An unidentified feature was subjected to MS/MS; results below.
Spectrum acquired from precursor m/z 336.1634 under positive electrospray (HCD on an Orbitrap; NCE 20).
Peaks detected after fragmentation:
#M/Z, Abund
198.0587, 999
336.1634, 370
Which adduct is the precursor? [M+H]+
Neutral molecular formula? C16H19F2N5O
Resolved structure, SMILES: FC(F)c1nnc2ccc(N3CC4(CCOCC4)C3C3CC3)nn12
